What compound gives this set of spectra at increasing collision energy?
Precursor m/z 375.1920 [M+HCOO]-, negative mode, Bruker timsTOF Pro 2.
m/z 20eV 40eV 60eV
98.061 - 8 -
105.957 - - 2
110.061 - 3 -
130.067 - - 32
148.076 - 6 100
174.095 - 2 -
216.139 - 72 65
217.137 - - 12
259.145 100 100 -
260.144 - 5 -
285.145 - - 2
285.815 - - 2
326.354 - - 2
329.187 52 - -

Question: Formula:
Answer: C19H26N2O3
Question: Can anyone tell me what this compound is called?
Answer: 1-(3,5-dimethylbenzoyl)-N-[(1s,3s)-3-hydroxycyclobutyl]piperidine-3-carboxamide
Question: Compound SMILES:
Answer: Cc1cc(C)cc(C(=O)N2CCCC(C(=O)NC3CC(O)C3)C2)c1
